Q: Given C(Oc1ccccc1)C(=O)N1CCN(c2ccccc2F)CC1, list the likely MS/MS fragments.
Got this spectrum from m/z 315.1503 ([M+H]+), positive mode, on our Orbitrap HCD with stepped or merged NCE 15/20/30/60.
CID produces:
abundant (above 30% of base peak): 315.1502 [C18H20FN2O2+] | less abundant (5-30%): 272.1082 [C16H15FNO2+] / 193.1135 [C11H14FN2+] / 181.1136 [C10H14FN2+] / 179.0979 [C10H12FN2+] / 150.0713 [C9H9FN+] / 138.0712 [C8H9FN+] / 122.0399 [C7H5FN+] / 107.0489 [C7H7O+] / 95.0488 [C6H7O+] / 79.0539 [C6H7+] / 70.0648 [C4H8N+]
